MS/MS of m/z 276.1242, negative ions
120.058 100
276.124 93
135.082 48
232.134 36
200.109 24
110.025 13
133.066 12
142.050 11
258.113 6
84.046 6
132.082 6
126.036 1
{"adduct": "[M-H]-", "candidate_formulas": "C15H19NO4 (+0.2 ppm), C16H15N5 (-4.6 ppm), C16H20FNS (+5.2 ppm), C8H16FN7O3 (+5.8 ppm), C13H18F3NO2 (+9.1 ppm); 16 CHNOPSFCl formulas within 10 ppm", "formula": "C15H19NO4", "smiles": "COc1ccc(C)cc1CCNC(=O)C1CC1C(=O)O", "instrument": "Bruker timsTOF Pro 2", "collision_energy": "stepped 20/40/60 eV", "ccs": "166.1"}
